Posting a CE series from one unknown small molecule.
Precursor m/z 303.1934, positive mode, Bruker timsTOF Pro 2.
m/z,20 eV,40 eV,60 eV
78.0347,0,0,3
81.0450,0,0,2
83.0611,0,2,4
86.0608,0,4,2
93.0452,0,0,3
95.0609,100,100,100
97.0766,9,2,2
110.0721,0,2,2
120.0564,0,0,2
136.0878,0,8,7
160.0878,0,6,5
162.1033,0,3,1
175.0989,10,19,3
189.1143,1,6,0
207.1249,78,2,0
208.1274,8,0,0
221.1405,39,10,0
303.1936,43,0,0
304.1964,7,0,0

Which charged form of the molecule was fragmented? [M+H]+. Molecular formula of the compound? C15H22N6O. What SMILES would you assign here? COC1CC(c2nc(C3CC3)n[nH]2)N(Cc2cncn2C)C1. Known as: 3-cyclopropyl-5-[(2S,4R)-4-methoxy-1-[(1-methyl-1H-imidazol-5-yl)methyl]pyrrolidin-2-yl]-1H-1,2,4-triazole.
